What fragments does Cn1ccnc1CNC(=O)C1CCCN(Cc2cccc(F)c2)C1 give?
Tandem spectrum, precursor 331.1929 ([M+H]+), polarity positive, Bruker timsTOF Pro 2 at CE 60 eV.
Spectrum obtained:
83.029	8
95.061	23	C5H7N2+
109.045	100	C7H6F+
CCS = 175.1
